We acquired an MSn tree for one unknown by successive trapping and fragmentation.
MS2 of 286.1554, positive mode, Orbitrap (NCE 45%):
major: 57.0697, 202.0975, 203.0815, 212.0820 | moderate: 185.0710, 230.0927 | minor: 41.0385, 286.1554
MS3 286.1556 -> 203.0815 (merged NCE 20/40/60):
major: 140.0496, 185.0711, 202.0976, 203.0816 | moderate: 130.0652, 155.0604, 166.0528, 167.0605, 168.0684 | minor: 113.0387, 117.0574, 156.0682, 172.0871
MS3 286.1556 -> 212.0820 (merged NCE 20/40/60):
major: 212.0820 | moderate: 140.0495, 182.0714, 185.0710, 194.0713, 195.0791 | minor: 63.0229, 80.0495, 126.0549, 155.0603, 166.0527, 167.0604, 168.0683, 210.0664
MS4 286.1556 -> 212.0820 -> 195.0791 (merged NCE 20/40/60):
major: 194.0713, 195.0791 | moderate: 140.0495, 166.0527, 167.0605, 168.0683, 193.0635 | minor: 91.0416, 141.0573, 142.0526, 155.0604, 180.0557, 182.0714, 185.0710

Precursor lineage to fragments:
C16H20N3O2+ -(C4H10O)-> C12H10N3O+ -(HO)-> C12H9N3+
PRECURSOR_TYPE: [M+H]+. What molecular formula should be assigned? C16H19N3O2. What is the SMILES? CC(C)(C)C(=O)Nc1ccc(-c2cc(CO)ccn2)cn1.
